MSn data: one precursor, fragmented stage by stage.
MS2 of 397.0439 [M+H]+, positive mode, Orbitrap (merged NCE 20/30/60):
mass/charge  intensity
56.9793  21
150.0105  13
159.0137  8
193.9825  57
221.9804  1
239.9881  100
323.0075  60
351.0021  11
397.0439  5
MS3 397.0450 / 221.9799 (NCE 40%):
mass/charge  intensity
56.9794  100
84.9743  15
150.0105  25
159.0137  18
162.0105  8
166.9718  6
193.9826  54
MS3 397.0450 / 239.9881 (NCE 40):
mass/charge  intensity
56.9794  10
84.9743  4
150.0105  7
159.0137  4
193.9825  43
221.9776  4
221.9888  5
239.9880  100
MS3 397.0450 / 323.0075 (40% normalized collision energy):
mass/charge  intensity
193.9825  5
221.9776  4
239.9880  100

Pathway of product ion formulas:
C17H18ClN2O3S2+, minus C3H6O2 gives C14H12ClN2OS2+
{"formula": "C17H17ClN2O3S2", "smiles": "CCOC(=O)C1CSCCN1C(=O)c1csc(-c2ccccc2Cl)n1", "name": "ethyl 4-[2-(2-chlorophenyl)-1,3-thiazole-4-carbonyl]thiomorpholine-3-carboxylate"}
